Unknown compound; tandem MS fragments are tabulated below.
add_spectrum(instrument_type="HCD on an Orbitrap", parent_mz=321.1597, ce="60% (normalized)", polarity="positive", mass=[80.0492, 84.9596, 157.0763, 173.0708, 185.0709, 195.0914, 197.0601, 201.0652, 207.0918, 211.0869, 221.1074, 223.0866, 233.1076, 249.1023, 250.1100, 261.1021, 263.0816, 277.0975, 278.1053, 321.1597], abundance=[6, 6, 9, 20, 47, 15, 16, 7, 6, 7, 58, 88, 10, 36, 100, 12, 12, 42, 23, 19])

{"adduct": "[M+H]+", "neutral_mass": "320.1525", "precursor_ion": "C20H21N2O2+", "fragments": "277.0975 C17H13N2O2+, 250.1100 C16H14N2O+, 223.0866 C14H11N2O+, 221.1074 C15H13N2+, 185.0709 C11H9N2O+", "formula": "C20H20N2O2", "rdbe": "12", "groups": "phenol; benzene ring; pyridine", "smiles": "CCCCc1c(O)cc(-c2ccncc2)n(-c2ccccc2)c1=O"}
